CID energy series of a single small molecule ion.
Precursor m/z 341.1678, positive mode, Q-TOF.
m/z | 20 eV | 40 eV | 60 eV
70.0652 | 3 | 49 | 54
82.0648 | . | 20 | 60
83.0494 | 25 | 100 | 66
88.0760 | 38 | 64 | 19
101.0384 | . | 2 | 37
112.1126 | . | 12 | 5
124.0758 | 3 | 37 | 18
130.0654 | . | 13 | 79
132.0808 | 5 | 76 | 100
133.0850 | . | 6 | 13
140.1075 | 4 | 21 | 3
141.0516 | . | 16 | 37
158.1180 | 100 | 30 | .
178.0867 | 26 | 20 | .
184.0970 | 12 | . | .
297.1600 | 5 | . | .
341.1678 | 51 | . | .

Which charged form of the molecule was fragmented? [M+H]+
Major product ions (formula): 184.0970 C9H14NO3+, 178.0867 C10H12NO2+, 158.1180 C8H16NO2+, 141.0516 C8H7F2+, 140.1075 C8H14NO+, 124.0758 C7H10NO+, 112.1126 C7H14N+, 101.0384 C8H5+
What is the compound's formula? C17H22F2N2O3
Report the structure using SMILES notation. CC1CN(C(=O)NCCc2ccc(F)c(F)c2)CC2(CCOC2)O1
